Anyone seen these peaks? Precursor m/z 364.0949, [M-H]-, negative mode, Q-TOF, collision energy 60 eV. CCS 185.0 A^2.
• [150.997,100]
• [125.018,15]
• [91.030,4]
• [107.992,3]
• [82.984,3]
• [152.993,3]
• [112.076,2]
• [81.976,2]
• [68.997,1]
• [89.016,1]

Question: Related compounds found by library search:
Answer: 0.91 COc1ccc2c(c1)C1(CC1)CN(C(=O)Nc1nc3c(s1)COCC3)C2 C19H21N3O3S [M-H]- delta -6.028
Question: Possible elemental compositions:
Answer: C14H18F3N3O3S (+0.2 ppm), C15H11F4N7 (+2.7 ppm), C9H13F6N7O2 (-3.6 ppm), C18H18F2NO3P (+8.1 ppm), C8H19Cl2F2N9O (-9.8 ppm); 113 CHNOPSFCl formulas within 10 ppm
Question: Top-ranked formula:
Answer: C14H18F3N3O3S
Question: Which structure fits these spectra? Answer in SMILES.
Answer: CC1(C)CN(C(=O)Nc2nc3c(s2)COCC3)CC(C(F)(F)F)O1
